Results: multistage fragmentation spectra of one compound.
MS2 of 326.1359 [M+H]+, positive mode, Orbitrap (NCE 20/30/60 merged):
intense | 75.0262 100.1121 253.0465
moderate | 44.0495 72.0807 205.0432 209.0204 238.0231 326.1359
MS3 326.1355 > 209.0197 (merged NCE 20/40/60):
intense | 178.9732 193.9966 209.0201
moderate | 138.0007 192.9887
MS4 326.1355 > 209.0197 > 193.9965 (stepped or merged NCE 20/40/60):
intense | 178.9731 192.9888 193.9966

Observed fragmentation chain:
C15H24N3OS2+ -(C6H15NO)-> C9H9N2S2+ -(CH3)-> C8H6N2S2+
FORMULA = C15H23N3OS2
SMILES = CCN(CC)CCOc1nc(SC)nc2sc(C)c(C)c12
